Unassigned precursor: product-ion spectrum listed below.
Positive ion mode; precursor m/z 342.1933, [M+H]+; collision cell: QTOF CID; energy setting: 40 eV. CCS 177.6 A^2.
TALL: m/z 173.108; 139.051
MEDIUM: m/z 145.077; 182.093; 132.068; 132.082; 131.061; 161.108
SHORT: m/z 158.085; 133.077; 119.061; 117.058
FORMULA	C18H23N5O2
SMILES	CCCn1c(CN2CCN3C(=O)C(=O)NCC3C2)nc2ccccc21
